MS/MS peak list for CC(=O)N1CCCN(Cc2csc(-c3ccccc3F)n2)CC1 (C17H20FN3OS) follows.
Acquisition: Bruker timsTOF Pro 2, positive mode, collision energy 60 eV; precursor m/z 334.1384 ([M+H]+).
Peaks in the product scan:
70.9960;49 98.0846;3 102.0344;18 112.0758;7 121.0449;2 122.0407;100 130.0399;3 145.0115;6 165.0178;6 180.0291;4 192.0286;36
Collision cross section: 170.9
